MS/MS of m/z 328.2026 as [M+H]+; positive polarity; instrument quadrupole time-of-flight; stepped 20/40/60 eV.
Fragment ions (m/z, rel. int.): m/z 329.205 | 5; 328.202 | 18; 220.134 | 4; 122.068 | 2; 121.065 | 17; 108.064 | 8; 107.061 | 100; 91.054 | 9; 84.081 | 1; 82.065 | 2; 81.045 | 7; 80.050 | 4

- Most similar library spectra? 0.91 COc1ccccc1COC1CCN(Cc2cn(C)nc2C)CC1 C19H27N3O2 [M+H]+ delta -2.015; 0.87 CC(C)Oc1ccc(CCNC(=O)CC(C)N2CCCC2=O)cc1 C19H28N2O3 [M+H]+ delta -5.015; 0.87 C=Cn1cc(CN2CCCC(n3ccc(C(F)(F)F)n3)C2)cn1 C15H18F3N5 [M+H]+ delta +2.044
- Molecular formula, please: C19H25N3O2
- Label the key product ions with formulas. 121.065 C8H9O+, 107.061 C6H7N2+, 91.054 C7H7+, 81.045 C4H5N2+, 80.050 C5H6N+
- Structural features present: methoxy; tertiary amine; benzene ring; piperidine; pyrazole
- Which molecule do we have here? 1-[(1-ethenyl-1H-pyrazol-4-yl)methyl]-4-[(2-methoxyphenyl)methoxy]piperidine
- Structure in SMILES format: C=Cn1cc(CN2CCC(OCc3ccccc3OC)CC2)cn1
